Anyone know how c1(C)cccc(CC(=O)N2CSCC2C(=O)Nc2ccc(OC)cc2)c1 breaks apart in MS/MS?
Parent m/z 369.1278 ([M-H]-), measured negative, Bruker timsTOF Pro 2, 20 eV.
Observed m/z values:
strong (>30%): 237.070 [C11H13N2O2S-] 191.083 [C10H11N2O2-]
medium (5-30%): 203.084 [C11H11N2O2-]
weak (<5%): 246.060 [C13H12NO2S-] 177.067 [C9H9N2O2-]
CCS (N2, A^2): 193.1
